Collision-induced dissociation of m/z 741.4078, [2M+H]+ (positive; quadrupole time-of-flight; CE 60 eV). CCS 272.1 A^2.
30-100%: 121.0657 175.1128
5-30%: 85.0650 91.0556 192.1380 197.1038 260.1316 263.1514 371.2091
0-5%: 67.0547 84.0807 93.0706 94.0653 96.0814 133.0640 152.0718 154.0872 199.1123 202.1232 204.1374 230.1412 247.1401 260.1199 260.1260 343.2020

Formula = C20H26N4O3
Fragments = 371.2091 C20H27N4O3+; 263.1514 C13H19N4O2+; 197.1038 C8H13N4O2+; 192.1380 C12H18NO+; 175.1128 C12H15O+; 121.0657 C8H9O+; 91.0556 C7H7+; 85.0650 C5H9O+
Smiles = COc1ccccc1C1(CNC(=O)c2cn(CC3(C)COC3)nn2)CCC1
Name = N-{[1-(2-methoxyphenyl)cyclobutyl]methyl}-1-[(3-methyloxetan-3-yl)methyl]-1H-1,2,3-triazole-4-carboxamide
